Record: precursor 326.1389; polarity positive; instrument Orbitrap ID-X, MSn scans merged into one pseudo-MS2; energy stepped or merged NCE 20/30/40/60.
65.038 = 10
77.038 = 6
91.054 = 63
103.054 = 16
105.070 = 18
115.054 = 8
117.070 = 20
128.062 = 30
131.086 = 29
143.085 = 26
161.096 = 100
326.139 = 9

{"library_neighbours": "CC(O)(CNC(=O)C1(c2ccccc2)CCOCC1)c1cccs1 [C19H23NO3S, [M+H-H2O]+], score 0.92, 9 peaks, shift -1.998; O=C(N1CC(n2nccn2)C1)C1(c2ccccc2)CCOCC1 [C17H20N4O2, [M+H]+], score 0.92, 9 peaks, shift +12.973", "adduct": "[M+H]+", "formula": "C19H19NO4", "diagnostic_ions": "77.038 = phenyl", "smiles": "O=C(Nc1ccc2c(c1)OCO2)C1(c2ccccc2)CCOCC1"}
